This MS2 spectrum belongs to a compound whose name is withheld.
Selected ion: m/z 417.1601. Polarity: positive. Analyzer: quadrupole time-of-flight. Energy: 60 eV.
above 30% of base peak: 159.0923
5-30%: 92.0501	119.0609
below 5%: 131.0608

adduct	[M+H]+
precursor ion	C20H25N4O4S+
formula	C20H24N4O4S
smiles	Cc1oc(C(=O)NC(C)(C)c2nc3ccccc3[nH]2)cc1S(=O)(=O)N1CCCC1
